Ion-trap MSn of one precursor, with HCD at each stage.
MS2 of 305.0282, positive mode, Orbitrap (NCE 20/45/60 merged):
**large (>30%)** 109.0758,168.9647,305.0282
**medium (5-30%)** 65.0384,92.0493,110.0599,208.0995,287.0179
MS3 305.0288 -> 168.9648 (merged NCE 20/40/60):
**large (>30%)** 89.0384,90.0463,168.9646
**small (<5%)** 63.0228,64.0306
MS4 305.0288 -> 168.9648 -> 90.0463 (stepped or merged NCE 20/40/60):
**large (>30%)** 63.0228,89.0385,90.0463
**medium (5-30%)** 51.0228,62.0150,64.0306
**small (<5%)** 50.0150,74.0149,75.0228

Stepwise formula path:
C14H14BrN2O+ -(C7H8N2O)-> C7H6Br+ -(Br)-> C7H6+
Q: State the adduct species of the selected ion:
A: [M+H]+
Q: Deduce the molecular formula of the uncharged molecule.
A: C14H13BrN2O
Q: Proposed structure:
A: Cc1cccc(NC(=O)Cc2ccc(Br)cc2)n1
